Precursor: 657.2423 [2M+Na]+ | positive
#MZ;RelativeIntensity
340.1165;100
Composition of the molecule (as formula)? C17H19NO5. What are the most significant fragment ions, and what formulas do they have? 340.1165 C17H19NNaO5+. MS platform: Bruker timsTOF Pro 2. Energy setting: 20/40/60 eV combined. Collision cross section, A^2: 241.9.
